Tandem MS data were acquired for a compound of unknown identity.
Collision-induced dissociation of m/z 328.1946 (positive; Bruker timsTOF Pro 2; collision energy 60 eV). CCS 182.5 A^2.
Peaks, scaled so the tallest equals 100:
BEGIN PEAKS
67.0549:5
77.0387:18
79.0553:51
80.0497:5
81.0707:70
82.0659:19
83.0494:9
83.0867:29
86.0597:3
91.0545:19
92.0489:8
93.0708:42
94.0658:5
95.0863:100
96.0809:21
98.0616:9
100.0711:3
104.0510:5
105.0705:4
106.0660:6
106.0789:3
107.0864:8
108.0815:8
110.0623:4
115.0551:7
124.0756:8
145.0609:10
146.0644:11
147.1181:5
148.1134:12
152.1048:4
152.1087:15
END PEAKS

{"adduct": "[M+H]+", "precursor_ion": "C17H30NO3S+", "fragments": "95.0863 C7H11+; 81.0707 C6H9+; 79.0553 C6H7+", "formula": "C17H29NO3S", "rdbe": "4", "groups": "amide", "name": "3-{1-[2-(cyclohexylmethyl)butanoyl]azetidin-3-yl}-1lambda6-thietane-1,1-dione", "smiles": "CCC(CC1CCCCC1)C(=O)N1CC(C2CS(=O)(=O)C2)C1"}
